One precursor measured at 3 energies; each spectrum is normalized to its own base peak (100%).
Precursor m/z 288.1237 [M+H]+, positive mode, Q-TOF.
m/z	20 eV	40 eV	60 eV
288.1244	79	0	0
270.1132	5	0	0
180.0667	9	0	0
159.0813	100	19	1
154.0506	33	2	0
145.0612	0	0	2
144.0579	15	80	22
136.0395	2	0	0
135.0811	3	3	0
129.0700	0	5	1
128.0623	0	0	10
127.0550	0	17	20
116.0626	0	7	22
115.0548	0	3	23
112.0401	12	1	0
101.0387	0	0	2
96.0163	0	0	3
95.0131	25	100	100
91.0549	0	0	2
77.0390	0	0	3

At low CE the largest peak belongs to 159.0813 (C11H11O+); by high CE, 95.0131 (C5H3O2+) is largest.
{"formula": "C16H17NO4", "smiles": "C1C(O)CN(C(=O)c2ccco2)C1c1cccc(OC)c1", "name": "1-(furan-2-carbonyl)-5-(3-methoxyphenyl)pyrrolidin-3-ol"}
